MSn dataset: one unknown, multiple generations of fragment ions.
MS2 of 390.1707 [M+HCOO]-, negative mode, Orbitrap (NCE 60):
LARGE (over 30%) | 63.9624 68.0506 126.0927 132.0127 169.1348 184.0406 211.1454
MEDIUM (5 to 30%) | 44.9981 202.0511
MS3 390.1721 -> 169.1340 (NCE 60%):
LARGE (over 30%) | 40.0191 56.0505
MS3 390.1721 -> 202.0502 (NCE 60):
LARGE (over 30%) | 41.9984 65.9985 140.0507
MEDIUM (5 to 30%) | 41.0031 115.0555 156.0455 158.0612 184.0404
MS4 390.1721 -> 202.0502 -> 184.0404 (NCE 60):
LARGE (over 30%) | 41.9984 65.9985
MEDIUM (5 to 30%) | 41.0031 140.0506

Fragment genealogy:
C16H28N3O6S- -(C7H11NO5S)-> C9H17N2O-
FORMULA: C15H27N3O4S
SMILES: CC(C)N1C(=O)CN(C(=O)CC2(C)CCS(=O)(=O)N2)CC1(C)C
